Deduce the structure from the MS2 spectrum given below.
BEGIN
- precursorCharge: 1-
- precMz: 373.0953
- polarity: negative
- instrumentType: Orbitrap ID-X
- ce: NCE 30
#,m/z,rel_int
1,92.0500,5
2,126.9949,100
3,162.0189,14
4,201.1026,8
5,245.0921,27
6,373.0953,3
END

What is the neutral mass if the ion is [M-H]-? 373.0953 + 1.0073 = 374.1026 Da.
Formula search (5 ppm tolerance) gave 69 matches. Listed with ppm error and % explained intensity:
C17H15FN4O5 -0.2 ppm, 100%
C14H20Cl2N6O2 +0.3 ppm, 100%
C13H14N10O2S +1.0 ppm, 100%
C18H19N2O5P -1.6 ppm, 100%
C19H19ClN2O4 -2.0 ppm, 100%
Fragment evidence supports C19H19ClN2O4 and C17H15FN4O5 equally; accepted formula C19H19ClN2O4 at -2.0 ppm with RDBE 11.
Explaining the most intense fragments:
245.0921 C13H13N2O3-, loss of C6H5ClO
201.1026 C12H13N2O-, loss of C7H5ClO3
162.0189 C8H4NO3-, loss of C11H14ClNO
126.9949 C6H4ClO-, loss of C13H14N2O3
92.0500 C6H6N-, loss of C13H12ClNO4
Parts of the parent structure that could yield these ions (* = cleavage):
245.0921 *C1CCN(C(=O)Nc2cccc(C(=O)O)c2)CC1
201.1026 *c1cccc(NC(=O)N2CCC(*)CC2)c1
162.0189 *C(=O)Nc1cccc(C(=O)O)c1
126.9949 *Oc1ccccc1Cl
The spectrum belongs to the C19H19ClN2O4 compound O=C(O)c1cccc(NC(=O)N2CCC(Oc3ccccc3Cl)CC2)c1.
